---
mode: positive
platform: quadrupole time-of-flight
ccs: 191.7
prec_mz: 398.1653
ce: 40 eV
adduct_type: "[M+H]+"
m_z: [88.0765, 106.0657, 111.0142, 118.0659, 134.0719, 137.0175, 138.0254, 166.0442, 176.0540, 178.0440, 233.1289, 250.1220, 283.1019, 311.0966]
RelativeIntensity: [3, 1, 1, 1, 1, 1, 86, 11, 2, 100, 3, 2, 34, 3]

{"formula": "C20H23N5O2S", "smiles": "Cn1cc(-c2csc(CNc3ccc(CC(=O)N4CCOCC4)cc3)n2)cn1"}
